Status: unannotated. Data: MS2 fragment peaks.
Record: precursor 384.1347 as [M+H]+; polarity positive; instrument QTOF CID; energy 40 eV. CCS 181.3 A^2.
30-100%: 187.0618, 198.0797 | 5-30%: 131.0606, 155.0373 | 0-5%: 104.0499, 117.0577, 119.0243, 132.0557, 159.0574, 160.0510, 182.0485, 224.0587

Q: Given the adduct [M+H]+, what is the neutral mass? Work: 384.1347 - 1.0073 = 383.1274 Da.
Searched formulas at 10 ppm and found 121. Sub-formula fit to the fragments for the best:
C16H17N9OS -0.7 ppm, 100%
C17H23Cl2N5O -1.4 ppm, 100%
C20H18FN3O4 -1.9 ppm, 100%
C13H15F2N9O3 +2.2 ppm, 100%
C18H18ClN7O +3.4 ppm, 100%
Coverage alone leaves C18H18ClN7O and C16H17N9OS tied. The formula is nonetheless C18H18ClN7O (+3.4 ppm, RDBE 13).
Explained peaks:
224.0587 C10H11ClN3O+, loss of C8H8N4
198.0797 C9H13ClN3+, loss of C9H6N4O
187.0618 C9H7N4O+, loss of C9H12ClN3
155.0373 C7H8ClN2+, loss of C11H11N5O
131.0606 C8H7N2+, loss of C10H12ClN5O
Record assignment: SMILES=c1cncc(Cl)c1N1CCN(C(=O)Nc2cccnc2-n2cccn2)CC1; formula=C18H18ClN7O
